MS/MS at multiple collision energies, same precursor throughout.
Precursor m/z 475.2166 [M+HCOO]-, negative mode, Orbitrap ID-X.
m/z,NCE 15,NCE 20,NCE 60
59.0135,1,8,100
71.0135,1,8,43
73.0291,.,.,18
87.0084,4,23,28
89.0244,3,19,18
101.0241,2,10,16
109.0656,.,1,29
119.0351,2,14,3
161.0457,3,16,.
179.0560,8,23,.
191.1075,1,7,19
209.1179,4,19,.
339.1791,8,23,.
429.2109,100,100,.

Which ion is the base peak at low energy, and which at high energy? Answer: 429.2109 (C21H33O9-) and 59.0135 (C2H3O2-), respectively.
Fragments	429.2109 C21H33O9-; 209.1179 C12H17O3-; 191.1075 C12H15O2-; 179.0560 C6H11O6-; 161.0457 C6H9O5-; 119.0351 C4H7O4-; 109.0656 C7H9O-; 101.0241 C4H5O3-
Formula	C21H34O9
Class	Terpene glycosides
Smiles	CC1=C2CC(O)(C(C)(C)O)C(OC3OC(CO)C(O)C(O)C3O)CC(C)C2CC1=O
